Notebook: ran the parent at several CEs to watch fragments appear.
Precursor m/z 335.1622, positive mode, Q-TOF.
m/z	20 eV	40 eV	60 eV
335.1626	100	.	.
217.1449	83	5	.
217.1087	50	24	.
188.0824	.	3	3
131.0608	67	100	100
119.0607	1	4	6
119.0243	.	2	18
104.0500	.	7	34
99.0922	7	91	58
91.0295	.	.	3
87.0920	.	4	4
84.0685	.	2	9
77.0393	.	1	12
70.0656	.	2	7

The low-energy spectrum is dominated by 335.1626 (C18H19N6O+), the high-energy spectrum by 131.0608 (C8H7N2+).
adduct: [M+H]+
formula: C18H18N6O
smiles: C(#N)c1c[nH]c(C(=O)N2CCN(Cc3nc4ccccc4[nH]3)CC2)c1
name: 5-{4-[(1H-1,3-benzodiazol-2-yl)methyl]piperazine-1-carbonyl}-1H-pyrrole-3-carbonitrile
